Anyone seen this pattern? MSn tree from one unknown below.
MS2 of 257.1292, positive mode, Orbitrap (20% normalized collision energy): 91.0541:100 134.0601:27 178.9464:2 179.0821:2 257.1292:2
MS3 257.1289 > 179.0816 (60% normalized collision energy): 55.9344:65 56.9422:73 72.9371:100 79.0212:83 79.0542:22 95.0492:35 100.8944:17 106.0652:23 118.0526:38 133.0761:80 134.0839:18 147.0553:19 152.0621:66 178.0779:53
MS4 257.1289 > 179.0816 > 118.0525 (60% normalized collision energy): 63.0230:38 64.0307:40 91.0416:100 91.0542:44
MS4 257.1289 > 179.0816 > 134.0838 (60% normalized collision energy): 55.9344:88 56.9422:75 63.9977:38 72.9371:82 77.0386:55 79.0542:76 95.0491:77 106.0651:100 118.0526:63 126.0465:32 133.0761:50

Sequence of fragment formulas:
C15H17N2O2+ -(C6H6)-> C9H11N2O2+ -(C2H5O2)-> C7H6N2+
C15H17N2O2+ -(C6H6)-> C9H11N2O2+ -(CHO2)-> C8H10N2+
Q: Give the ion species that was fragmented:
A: [M+H]+
Q: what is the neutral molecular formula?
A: C15H16N2O2
Q: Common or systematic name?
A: TH34
Q: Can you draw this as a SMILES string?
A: Cc1ccc(C(=O)NO)cc1NCc1ccccc1
